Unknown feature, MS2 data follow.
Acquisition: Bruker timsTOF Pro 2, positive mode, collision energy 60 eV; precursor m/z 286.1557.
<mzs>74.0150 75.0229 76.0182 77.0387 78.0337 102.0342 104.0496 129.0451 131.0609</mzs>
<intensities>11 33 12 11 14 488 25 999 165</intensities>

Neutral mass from [M+H]+: 286.1557 - 1.0073 = 285.1484 Da.
20 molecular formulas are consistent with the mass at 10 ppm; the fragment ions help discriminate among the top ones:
C9H19N9S 0.0 ppm, 43%
C7H21FN7O2P +2.1 ppm, 10%
C16H19N3O2 +2.4 ppm, 100%
C11H20ClN7 +5.4 ppm, 6%
C9H16FN9O +7.9 ppm, 43%
Fragment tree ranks C16H19N3O2 first (+2.4 ppm, RDBE 9).
So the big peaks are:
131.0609 C8H7N2+, loss of C8H13NO2
129.0451 C8H5N2+, loss of C8H15NO2
102.0342 C7H4N+, loss of C9H16N2O2
Structure: CC(C)OC1CCN(C(=O)c2nccc3cccnc23)C1 (C16H19N3O2).
